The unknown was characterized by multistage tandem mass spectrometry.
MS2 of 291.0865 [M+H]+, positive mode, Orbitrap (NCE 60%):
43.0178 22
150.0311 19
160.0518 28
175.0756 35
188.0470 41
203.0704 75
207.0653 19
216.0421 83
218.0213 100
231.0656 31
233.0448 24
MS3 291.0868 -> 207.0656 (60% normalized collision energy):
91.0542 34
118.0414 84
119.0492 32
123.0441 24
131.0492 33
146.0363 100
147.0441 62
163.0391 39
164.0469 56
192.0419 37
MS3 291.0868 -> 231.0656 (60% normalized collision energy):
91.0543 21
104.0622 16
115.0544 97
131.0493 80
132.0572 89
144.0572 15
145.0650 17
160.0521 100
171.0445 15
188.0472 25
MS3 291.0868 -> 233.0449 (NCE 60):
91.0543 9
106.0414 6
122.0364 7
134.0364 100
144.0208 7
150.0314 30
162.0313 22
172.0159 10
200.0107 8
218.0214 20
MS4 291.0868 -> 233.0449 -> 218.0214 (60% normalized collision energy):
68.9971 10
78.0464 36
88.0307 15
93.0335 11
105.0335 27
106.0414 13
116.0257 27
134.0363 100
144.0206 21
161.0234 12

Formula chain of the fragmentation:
C15H15O6+ -(C4H4O2)-> C11H11O4+
C15H15O6+ -(C2H4O2)-> C13H11O4+
C15H15O6+ -(C3H6O)-> C12H9O5+ -(CH3)-> C11H6O5+
Question: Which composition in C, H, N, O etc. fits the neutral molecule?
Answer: C15H14O6
Question: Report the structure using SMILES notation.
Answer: COc1cc(O)cc2cc3c(c(O)c12)C(=O)CC(C)(O)O3
Question: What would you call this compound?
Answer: O8-Demethylfonsecin B
